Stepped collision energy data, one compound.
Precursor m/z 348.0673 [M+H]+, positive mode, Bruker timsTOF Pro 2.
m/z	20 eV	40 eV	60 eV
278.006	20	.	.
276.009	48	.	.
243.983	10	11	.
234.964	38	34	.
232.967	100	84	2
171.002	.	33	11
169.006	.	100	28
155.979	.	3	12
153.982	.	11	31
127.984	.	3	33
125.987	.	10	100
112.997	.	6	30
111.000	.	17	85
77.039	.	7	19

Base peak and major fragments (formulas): 276.009 C10H11ClNO4S+, 243.983 C9H7ClNO3S+, 232.967 C8H6ClO4S+, 169.006 C8H6ClO2+, 111.000 C6H4Cl+, 77.039 C6H5+
So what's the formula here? C14H18ClNO5S
Compound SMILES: O=S(=O)(c1ccc(Cl)cc1C(=O)OC)N1CCOCC1(C)C
